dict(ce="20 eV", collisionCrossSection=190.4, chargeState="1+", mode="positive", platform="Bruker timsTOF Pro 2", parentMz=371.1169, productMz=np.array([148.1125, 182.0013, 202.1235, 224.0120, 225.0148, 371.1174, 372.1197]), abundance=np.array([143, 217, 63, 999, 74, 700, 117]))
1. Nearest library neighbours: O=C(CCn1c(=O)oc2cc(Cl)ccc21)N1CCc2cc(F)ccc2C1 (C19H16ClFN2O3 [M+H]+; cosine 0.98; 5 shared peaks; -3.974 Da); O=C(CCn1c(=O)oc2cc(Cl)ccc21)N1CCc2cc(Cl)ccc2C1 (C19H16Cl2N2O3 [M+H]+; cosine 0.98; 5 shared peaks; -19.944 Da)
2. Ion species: [M+H]+
3. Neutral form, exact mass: 370.1084
4. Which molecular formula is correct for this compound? C20H19ClN2O3
5. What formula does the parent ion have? C20H20ClN2O3+
6. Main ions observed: 224.0120 C10H7ClNO3+, 202.1235 C13H16NO+, 182.0013 C8H5ClNO2+, 148.1125 C10H14N+
7. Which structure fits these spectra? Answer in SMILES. CC1Cc2ccccc2CN1C(=O)CCn1c(=O)oc2cc(Cl)ccc21
